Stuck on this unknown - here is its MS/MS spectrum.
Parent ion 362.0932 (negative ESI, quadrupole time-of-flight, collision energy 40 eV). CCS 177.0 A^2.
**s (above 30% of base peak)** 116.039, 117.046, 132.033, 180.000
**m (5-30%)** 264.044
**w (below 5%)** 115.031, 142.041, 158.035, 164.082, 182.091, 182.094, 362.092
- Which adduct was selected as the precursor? [M-H]-
- What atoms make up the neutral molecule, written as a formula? C15H17N5O4S
- List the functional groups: alcohol; sulfonamide; pyridine; pyrrolidine
- 2D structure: CCc1noc(C2CC(O)CN2S(=O)(=O)c2c[nH]c3ncccc23)n1
